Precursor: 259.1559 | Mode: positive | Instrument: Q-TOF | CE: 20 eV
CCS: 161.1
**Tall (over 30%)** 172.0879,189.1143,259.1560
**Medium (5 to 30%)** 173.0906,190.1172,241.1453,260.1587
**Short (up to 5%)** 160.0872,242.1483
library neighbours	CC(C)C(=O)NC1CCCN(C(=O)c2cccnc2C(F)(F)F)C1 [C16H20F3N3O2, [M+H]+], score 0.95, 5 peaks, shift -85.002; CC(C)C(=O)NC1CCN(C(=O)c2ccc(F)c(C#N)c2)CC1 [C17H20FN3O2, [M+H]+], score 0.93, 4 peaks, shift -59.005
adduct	[M+H]+
neutral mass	258.1481
formula	C14H18N4O
smiles	CCCC(=O)NCCc1nc(-c2ccccc2)n[nH]1
